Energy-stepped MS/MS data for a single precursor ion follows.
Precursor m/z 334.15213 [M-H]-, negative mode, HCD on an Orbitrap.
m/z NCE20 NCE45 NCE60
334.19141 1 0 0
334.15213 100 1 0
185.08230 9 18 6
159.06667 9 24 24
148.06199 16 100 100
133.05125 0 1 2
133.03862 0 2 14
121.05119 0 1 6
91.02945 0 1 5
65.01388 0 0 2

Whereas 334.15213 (C16H16N9-) is the most intense fragment under gentle conditions, 148.06199 (C6H6N5-) prevails under harsh ones.
fragments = 185.08230 C10H9N4-; 159.06667 C8H7N4-; 148.06199 C6H6N5-; 133.03862 C5H3N5-
formula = C16H17N9
smiles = Cn1cnc2c(N3CCN(c4ncnc5cc[nH]c45)CC3)ncnc21
